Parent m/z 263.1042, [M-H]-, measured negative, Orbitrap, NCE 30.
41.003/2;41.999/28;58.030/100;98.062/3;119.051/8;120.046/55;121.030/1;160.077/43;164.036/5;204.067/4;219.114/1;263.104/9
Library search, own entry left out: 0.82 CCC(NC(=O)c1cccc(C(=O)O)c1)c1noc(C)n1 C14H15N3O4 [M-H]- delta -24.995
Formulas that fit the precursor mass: C13H16N2O4 (+1.8 ppm), C10H17FN2O5 (-2.5 ppm), C11H21O5P (-4.5 ppm); 7 CHNOPSFCl formulas within 5 ppm
Provide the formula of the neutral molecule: C13H16N2O4
Annotated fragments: 160.077 C10H10NO-; 120.046 C7H6NO-; 58.030 C2H4NO-
Telltale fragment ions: 41.999 = cyanate
Annotated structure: C(C(N)=O)C(C)(C)NC(=O)c1ccc(C(=O)O)cc1
